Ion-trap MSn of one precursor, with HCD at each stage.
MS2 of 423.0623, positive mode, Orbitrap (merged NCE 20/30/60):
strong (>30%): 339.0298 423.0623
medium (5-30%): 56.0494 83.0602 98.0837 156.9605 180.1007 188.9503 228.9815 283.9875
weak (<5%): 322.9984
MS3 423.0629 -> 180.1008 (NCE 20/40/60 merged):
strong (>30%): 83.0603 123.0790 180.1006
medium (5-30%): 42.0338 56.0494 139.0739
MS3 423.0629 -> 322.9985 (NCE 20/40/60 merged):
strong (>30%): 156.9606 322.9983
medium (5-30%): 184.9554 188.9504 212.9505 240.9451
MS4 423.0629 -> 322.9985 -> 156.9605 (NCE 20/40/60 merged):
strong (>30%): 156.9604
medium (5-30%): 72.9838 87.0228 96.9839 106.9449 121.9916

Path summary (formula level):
C18H17Cl2N4O4+ -(C10H5Cl2O3)-> C8H12N4O+
C18H17Cl2N4O4+ -(C4H8N2O)-> C14H9Cl2N2O3+
{"adduct": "[M+H]+", "formula": "C18H16Cl2N4O4", "smiles": "Cc1nonc1CN1CCN(C(=O)c2cc(=O)c3cc(Cl)cc(Cl)c3o2)CC1"}
